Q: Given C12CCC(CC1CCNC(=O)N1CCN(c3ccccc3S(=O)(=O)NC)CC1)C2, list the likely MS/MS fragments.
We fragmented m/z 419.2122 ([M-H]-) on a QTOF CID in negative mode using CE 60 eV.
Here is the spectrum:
```
> 63.963; 14.0 "O2S-"
> 64.971; 29.2 "HO2S-"
> 91.981; 8.3 "CH2NO2S-"
> 92.989; 30.7 "CH3NO2S-"
> 93.997; 36.5 "CH4NO2S-"
> 107.037; 2.6
> 117.045; 2.2
> 121.077; 4.6 "C7H9N2-"
> 131.062; 3.7 "C8H7N2-"
> 139.994; 2.2
> 141.001; 41.3 "C6H5O2S-"
> 156.013; 6.5 "C6H6NO2S-"
> 170.029; 3.0 "C7H8NO2S-"
> 185.039; 15.0 "C7H9N2O2S-"
> 254.097; 100.0
```
